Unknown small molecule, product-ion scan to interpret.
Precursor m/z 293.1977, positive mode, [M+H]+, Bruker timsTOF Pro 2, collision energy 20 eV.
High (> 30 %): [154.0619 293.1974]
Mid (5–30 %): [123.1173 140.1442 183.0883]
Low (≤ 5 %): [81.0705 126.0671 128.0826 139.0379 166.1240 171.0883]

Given [M+H]+, one obtains M = 293.1977 - 1.0073 = 292.1904 Da.
10 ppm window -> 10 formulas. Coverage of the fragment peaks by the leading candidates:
C15H24N4O2 +1.7 ppm, 100%
C12H25FN4O3 -2.2 ppm, 18%
C13H29N2O3P -4.0 ppm, 16%
C10H25ClN8 +4.6 ppm, 26%
C12H28N4O2S -9.8 ppm, 18%
Annotation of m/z 128.0826 as C5H10N3O+ requires C15H24N4O2; C10H25ClN8 cannot supply it.
Fragment-based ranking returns C15H24N4O2; error = +1.7 ppm, RDBE = 6.
Explained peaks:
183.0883 C7H11N4O2+, loss of C8H14
171.0883 C6H11N4O2+, loss of C9H14
154.0619 C6H8N3O2+, loss of C9H17N
140.1442 C9H18N+, loss of C6H7N3O2
123.1173 C9H15+, loss of C6H10N4O2
The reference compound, COc1nn(C)cc1NC(=O)N1CC2(CCC2)C1C(C)C, has the formula C15H24N4O2.
